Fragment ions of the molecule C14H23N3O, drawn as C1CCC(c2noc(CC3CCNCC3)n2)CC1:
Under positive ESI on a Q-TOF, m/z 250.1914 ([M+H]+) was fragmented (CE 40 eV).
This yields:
strong (>30%): 82.066
medium (5-30%): 80.050 83.050 125.108 126.092
weak (<5%): 98.097
CCS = 164.5
